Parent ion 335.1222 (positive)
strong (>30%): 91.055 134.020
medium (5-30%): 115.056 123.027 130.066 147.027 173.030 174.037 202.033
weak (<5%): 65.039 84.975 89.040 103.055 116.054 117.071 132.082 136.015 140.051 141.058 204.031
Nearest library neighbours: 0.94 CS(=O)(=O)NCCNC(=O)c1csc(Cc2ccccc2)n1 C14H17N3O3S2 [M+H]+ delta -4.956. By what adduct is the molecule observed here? [M+H]+. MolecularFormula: C20H18N2OS. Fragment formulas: 202.033 C11H8NOS+, 173.030 C10H7NS+, 130.066 C9H8N+, 115.056 C9H7+, 91.055 C7H7+. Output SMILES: c1ccc2c(c1)CCN(C(=O)c1csc(Cc3ccccc3)n1)C2. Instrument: Bruker timsTOF Pro 2. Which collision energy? 60 eV. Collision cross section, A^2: 182.4.
